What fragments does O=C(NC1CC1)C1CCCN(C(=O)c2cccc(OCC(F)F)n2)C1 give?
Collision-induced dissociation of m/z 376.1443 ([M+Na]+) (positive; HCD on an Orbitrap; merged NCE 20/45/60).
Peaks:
mz,intensity,formula
84.0809,33,C5H10N+
334.1559,88,C17H21FN3O3+
356.1374,39,C17H20FN3NaO3+
376.1441,999,C17H21F2N3NaO3+
